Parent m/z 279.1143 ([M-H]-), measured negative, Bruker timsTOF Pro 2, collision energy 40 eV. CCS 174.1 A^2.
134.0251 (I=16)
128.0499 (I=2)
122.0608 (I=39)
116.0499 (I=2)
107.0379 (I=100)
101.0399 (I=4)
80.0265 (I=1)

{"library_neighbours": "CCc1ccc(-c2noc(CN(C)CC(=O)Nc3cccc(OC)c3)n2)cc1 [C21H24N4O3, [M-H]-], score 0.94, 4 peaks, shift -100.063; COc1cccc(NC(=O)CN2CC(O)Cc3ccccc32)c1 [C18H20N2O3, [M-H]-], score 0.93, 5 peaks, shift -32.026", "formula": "C17H16N2O2", "precursor_ion": "C17H15N2O2-", "fragments": "134.0251 C7H4NO2-; 122.0608 C7H8NO-; 107.0379 C6H5NO-", "rdbe": "11", "smiles": "C#Cc1cccc(NCC(=O)Nc2cccc(OC)c2)c1"}
